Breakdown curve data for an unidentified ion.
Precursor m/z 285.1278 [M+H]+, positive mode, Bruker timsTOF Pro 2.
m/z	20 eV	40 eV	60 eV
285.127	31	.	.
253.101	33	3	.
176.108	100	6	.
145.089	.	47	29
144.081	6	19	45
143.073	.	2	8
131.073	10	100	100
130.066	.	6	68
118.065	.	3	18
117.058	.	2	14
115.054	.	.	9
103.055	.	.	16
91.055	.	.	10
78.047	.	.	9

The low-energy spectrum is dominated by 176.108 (C11H14NO+), the high-energy spectrum by 131.073 (C9H9N+).
1. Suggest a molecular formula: C13H20N2O3S
2. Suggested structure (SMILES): COCCN1CCc2ccc(S(=O)(=O)N(C)C)cc21
3. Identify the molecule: 1-(2-methoxyethyl)-N,N-dimethyl-2,3-dihydro-1H-indole-6-sulfonamide
